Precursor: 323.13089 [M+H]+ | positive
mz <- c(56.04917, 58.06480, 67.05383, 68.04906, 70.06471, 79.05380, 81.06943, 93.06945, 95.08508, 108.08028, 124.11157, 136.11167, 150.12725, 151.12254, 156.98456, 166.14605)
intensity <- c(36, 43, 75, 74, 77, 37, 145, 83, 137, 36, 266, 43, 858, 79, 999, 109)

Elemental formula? C17H20ClFN2O
Which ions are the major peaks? 156.98456 C7H3ClFO+; 150.12725 C10H16N+; 124.11157 C8H14N+; 95.08508 C7H11+; 81.06943 C6H9+
Substructure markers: 70.06471 = pyrrolinium (proline/pyrrolidine immonium)
Hydrogen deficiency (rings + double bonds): 8
Predicted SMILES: O=C(c1ccc(F)cc1Cl)N1CC(N2CC3CCCC3C2)C1
MS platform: Orbitrap ID-X
Which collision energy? NCE 60%
